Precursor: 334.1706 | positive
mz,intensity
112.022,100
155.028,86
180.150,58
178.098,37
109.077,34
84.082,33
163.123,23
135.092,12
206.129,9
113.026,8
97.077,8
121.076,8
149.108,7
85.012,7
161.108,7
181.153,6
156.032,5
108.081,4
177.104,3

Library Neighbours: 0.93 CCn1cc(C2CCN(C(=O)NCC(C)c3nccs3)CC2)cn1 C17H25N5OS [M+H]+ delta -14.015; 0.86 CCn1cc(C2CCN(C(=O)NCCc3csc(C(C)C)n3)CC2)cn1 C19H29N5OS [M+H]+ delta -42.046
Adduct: [M+H]+
Formula: C16H23N5OS
Precursor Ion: C16H24N5OS+
Smiles: CCn1cc(C2CCN(C(=O)NCCc3cscn3)CC2)cn1
Instrument: Bruker timsTOF Pro 2
Collision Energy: 40 eV
Ccs: 187.4
